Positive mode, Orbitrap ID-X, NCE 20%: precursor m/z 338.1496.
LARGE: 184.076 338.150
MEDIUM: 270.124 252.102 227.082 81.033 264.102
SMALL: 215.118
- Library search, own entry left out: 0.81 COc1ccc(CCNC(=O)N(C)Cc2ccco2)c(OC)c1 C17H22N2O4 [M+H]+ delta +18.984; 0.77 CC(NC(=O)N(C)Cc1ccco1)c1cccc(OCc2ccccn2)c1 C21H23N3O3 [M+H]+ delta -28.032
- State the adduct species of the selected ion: [M+H]+
- Formula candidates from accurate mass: C7H19F4N9S (+0.9 ppm), C19H19N3O3 (-0.9 ppm), C15H23F3NO2P (+1.4 ppm), C14H20ClN7O (+1.6 ppm), C14H22F3N3OS (-3.7 ppm); 23 CHNOPSFCl formulas within 5 ppm
- Which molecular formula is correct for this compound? C19H19N3O3
- Major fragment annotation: 270.124 C15H16N3O2+; 227.082 C13H11N2O2+; 184.076 C12H10NO+
- Compound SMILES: c1ccccc1Oc1ncccc1CN(C)C(=O)NCc1ccco1
- Compound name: 3-[(FURAN-2-YL)METHYL]-1-METHYL-1-[(2-PHENOXYPYRIDIN-3-YL)METHYL]UREA
